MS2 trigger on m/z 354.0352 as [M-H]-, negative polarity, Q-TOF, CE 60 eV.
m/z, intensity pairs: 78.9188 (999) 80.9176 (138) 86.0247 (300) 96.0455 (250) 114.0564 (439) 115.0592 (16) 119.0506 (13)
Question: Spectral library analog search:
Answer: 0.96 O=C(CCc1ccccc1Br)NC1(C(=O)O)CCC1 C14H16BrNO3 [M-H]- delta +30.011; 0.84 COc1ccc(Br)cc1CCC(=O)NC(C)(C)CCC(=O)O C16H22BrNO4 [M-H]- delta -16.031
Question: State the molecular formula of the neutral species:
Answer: C15H18BrNO4
Question: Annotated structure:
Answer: COc1ccc(CCC(=O)NC2(C(=O)O)CCC2)cc1Br
Question: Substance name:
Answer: 1-[3-(3-bromo-4-methoxyphenyl)propanamido]cyclobutane-1-carboxylic acid
